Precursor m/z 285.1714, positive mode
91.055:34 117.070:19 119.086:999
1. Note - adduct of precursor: [M+H]+
2. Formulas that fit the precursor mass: C16H20N4O (+1.5 ppm), C14H25N2O2P (-4.4 ppm), C15H25ClN2O (-5.0 ppm), C10H25ClN4O3 (+9.2 ppm); 17 CHNOPSFCl formulas within 10 ppm
3. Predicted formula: C16H20N4O
4. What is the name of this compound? N-cyclopropyl-N-[(4-ethylphenyl)methyl]-5-methyl-2H-1,2,3-triazole-4-carboxamide
5. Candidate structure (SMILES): CCc1ccc(CN(C(=O)c2n[nH]nc2C)C2CC2)cc1
6. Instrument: Bruker timsTOF Pro 2
7. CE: 20 eV
8. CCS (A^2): 169.2
